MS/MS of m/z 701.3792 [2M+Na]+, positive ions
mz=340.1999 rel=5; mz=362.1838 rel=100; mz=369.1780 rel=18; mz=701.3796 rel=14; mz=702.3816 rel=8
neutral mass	339.1947
formula	C20H25N3O2
precursor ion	C40H50N6NaO4+
instrument	Bruker timsTOF Pro 2
collision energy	stepped 20/40/60 eV
ccs	248.1
